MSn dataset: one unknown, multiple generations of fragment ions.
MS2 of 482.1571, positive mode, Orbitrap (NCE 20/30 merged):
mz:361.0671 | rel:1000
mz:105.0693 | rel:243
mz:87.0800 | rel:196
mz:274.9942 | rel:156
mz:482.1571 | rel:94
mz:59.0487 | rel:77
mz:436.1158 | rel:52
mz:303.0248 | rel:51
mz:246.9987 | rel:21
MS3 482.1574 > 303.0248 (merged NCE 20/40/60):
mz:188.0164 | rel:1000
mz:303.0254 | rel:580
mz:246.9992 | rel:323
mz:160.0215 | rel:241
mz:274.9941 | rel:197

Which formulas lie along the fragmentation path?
C25H28N3O3S2+ -(C11H17NO)-> C14H11N2O2S2+
{"adduct": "[M+H]+", "formula": "C25H27N3O3S2", "smiles": "CCOCCCn1c(SCC(=O)NCc2ccc(C)cc2)nc2c(sc3ccccc32)c1=O"}
